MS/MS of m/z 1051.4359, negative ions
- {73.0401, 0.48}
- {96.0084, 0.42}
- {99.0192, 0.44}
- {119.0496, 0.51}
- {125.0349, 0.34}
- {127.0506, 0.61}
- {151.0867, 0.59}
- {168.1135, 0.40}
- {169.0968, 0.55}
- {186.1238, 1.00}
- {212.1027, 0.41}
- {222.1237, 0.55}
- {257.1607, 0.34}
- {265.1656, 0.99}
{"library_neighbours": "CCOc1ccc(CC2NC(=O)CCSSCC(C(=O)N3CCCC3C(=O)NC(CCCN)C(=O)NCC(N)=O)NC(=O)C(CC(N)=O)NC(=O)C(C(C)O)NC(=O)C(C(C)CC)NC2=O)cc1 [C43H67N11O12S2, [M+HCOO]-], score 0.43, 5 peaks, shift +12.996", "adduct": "[M+HCOO]-", "neutral_mass": "1006.4365", "formula": "C43H66N12O12S2", "fragments": "168.1135 C8H14N3O-, 73.0401 C2H5N2O-", "class": "Organic acids and derivatives > Carboxylic acids and derivatives > Amino acids, peptides, and analogues", "name": "oxystin", "smiles": "CCC(C)C1NC(=O)C(Cc2ccc(O)cc2)NC(=O)C(N)CSSCC(C(=O)N2CCCC2C(=O)NC(CC(C)C)C(=O)NCC(N)=O)NC(=O)C(CC(N)=O)NC(=O)C(CCC(N)=O)NC1=O", "reported_from": "Oxystelma esculentum", "instrument": "Orbitrap ID-X", "collision_energy": "60% (normalized)"}
